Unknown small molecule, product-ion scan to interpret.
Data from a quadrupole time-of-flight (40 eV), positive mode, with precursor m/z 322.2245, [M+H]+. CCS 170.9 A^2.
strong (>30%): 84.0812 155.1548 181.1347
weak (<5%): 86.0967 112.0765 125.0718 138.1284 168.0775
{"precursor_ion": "C16H28N5O2+", "formula": "C16H27N5O2", "groups": "tertiary amine; urea; pyrrolidine", "smiles": "Cc1noc(CCCNC(=O)N2CCC(CN3CCCC3)C2)n1"}
